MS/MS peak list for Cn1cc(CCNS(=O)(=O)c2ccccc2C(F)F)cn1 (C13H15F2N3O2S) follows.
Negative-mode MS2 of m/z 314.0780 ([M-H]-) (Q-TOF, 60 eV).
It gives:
strong (>30%): 127.037 167.062
medium (5-30%): 64.971 75.024 78.035 82.961 102.035 116.051 134.007 185.018 194.074 213.014
weak (<5%): 105.034 108.004 123.025 182.047
CCS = 167.0
